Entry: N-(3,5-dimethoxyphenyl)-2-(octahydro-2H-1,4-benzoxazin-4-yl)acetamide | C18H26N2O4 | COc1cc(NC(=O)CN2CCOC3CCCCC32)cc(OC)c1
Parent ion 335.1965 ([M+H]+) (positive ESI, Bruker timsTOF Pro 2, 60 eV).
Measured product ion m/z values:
166.0873 (11) [C9H12NO2+]; 154.1232 (100) [C9H16NO+]; 154.0866 (6) [C8H12NO2+]; 151.0634 (5) [C8H9NO2+]; 146.0601 (4) [C9H8NO+]; 138.0682 (9) [C8H10O2+]; 124.1128 (7) [C8H14N+]; 122.0363 (3) [C7H6O2+]; 112.0760 (4) [C6H10NO+]; 111.0684 (4) [C6H9NO+]; 110.0967 (7) [C7H12N+]; 94.0654 (4) [C6H8N+]; 93.0700 (4) [C7H9+]; 91.0547 (4) [C7H7+]; 86.0609 (29) [C4H8NO+]; 81.0709 (18) [C6H9+]; 79.0550 (15) [C6H7+]; 77.0393 (8) [C6H5+]; 74.0610 (7) [C3H8NO+]; 72.0454 (15) [C3H6NO+]
Ion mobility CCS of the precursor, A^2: 184.2
